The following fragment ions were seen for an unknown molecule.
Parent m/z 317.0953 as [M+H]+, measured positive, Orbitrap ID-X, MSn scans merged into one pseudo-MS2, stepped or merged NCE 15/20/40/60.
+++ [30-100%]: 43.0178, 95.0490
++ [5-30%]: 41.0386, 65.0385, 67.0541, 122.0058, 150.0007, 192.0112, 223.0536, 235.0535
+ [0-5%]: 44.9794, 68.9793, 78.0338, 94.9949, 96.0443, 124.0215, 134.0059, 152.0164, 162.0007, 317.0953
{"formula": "C16H16N2O3S", "smiles": "Cc1ccc(CN(C)C(=O)c2c(-c3cccs3)noc2C)o1"}
